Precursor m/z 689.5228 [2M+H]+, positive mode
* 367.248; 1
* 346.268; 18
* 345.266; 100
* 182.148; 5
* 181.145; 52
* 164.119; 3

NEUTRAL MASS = 344.2576
FORMULA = C20H32N4O
FRAGMENTS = 345.266 C20H33N4O+; 181.145 C9H17N4+; 164.119 C9H14N3+
SMILES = Cn1cnnc1CC1CCN(C(=O)CC(C2CCC2)C2CCC2)CC1
INSTRUMENT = Bruker timsTOF Pro 2
COLLISION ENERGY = stepped 20/40/60 eV
CCS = 264.2
